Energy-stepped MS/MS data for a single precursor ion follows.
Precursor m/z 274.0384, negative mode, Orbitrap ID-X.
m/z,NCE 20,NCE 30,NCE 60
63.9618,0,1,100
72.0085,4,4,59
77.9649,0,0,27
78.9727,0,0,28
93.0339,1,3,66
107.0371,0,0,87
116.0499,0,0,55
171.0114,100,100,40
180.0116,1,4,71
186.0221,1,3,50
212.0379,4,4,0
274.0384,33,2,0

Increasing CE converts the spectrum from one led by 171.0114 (C7H7O3S-) to one led by 63.9618 (O2S-).
- Ionization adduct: [M-H]-
- what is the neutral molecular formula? C10H13NO6S
- Assigned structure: COc1ccccc1S(=O)(=O)NC(CO)C(=O)O
- Common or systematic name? (2R)-3-hydroxy-2-(2-methoxybenzenesulfonamido)propanoic acid
